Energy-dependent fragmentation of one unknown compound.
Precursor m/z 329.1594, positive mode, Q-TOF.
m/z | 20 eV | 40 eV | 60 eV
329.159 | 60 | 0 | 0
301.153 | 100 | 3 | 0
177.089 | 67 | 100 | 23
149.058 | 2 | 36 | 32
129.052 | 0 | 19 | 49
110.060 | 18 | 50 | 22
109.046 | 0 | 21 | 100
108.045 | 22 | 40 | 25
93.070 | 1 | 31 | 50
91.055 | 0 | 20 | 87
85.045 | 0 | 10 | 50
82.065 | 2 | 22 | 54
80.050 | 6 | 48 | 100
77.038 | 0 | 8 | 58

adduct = [M+H]+
fragments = 177.089 C9H12F3+, 149.058 C7H8F3+, 110.060 C6H8NO+, 108.045 C6H6NO+, 93.070 C7H9+, 91.055 C7H7+, 85.045 C5H6F+, 82.065 C5H8N+
formula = C15H19F3N4O
smiles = C=CCn1cc(C(=O)N2C3CCC2CC(CC(F)(F)F)C3)nn1
